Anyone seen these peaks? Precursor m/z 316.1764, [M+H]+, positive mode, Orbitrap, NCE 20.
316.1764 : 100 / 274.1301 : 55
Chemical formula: C16H21N5O2
Unsaturation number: 9
Which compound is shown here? 5-{4-[4-(propan-2-yl)-4H-1,2,4-triazol-3-yl]piperidine-1-carbonyl}pyridin-3-ol
Connectivity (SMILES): CC(C)n1cnnc1C1CCN(C(=O)c2cncc(O)c2)CC1
